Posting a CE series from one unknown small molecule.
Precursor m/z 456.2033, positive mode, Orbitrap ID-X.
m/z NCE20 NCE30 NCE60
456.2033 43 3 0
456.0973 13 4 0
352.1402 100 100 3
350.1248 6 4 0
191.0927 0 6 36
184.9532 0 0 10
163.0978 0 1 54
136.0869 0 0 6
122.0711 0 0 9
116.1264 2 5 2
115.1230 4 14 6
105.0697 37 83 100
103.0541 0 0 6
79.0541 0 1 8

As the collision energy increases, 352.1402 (C18H18N5O3+) gives way to 105.0697 (C8H9+) as the dominant ion.
Fragmented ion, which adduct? [M+H]+. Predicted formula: C26H25N5O3. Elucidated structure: Cc1c(C)n2c3c(=O)n(CC(=O)c4ccccc4)c(=O)n(C)c3nc2n1C(C)c1ccccc1.
